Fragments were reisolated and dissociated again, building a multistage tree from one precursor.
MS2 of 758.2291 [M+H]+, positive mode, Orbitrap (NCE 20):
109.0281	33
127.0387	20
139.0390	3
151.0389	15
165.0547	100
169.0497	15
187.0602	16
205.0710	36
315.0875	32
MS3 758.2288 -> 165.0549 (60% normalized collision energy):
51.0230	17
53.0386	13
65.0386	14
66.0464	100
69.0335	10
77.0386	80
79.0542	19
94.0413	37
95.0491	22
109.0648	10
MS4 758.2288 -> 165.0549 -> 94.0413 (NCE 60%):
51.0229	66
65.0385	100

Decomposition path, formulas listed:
C36H40NO17+ -(C27H31NO14)-> C9H9O3+ -(C3H3O2)-> C6H6O+
Suggest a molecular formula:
C36H39NO17
Assign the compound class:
Tannins / Hydrolyzable tannins
Structure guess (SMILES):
COc1cc(C)c(C(=O)Oc2cc(C)c(C(=O)Oc3cc(C)c(C(=O)NC(C)C(=O)O)c(O)c3)c(OC3OC(CO)C(O)C(O)C3OC(C)=O)c2)c(O)c1
What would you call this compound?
Amidepsine I
